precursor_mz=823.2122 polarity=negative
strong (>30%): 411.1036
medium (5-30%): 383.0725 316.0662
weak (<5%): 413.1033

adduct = [2M-H]-
formula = C21H20N2O5S
precursor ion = C42H39N4O10S2-
smiles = O=C(NC1CCOc2ccccc21)c1cccc(S(=O)(=O)NCc2ccco2)c1
instrument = Bruker timsTOF Pro 2
collision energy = stepped 20/40/60 eV
ccs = 261.8
